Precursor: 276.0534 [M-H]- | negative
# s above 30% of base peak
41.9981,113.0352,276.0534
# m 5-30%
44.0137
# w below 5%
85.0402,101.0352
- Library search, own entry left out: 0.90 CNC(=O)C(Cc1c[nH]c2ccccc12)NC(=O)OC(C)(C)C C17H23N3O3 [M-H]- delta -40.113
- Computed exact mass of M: 277.0618
- Give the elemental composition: C13H12ClN3O2
- Main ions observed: 113.0352 C4H5N2O2-, 44.0137 CH2NO-, 41.9981 CNO-
- Which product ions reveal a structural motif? 41.9981 = cyanate
- Identify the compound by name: Necrostatin 2
- Putative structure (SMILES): CN1C(=O)NC(Cc2c[nH]c3c(Cl)cccc23)C1=O
- Which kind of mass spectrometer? Orbitrap ID-X
- CE: stepped or merged NCE 20/30/60
